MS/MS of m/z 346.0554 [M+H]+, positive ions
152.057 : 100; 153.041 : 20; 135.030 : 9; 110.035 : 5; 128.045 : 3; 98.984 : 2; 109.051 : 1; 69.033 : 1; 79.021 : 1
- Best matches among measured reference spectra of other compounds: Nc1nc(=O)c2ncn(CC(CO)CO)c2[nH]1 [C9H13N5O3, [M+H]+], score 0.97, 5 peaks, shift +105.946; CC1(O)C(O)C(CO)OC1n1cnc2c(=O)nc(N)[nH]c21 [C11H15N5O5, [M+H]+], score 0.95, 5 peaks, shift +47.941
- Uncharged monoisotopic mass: 345.0474
- Based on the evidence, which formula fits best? C10H12N5O7P
- Precursor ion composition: C10H13N5O7P+
- SMILES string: NC1=NC(=O)C2N=CN(C3OC4COP(=O)(O)OC4C3O)C2=N1
- Which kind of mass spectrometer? Orbitrap ID-X
- CE: NCE 60
